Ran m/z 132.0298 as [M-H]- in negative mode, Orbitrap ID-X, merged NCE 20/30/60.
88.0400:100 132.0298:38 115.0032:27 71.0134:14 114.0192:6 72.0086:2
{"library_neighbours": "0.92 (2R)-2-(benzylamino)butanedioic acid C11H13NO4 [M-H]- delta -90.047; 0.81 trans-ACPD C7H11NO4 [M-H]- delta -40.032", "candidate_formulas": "C4H7NO4 (-3.2 ppm)", "formula": "C4H7NO4", "class": "Amino acids, peptides, and analogues", "np_class": "Amino acids and Peptides > Small peptides", "groups": "carboxylic acid, primary amine", "smiles": "O=C(O)CC(N)C(=O)O", "reported_from": "Caenorhabditis elegans, Homo sapiens, Escherichia coli, Chondria armata, among others"}
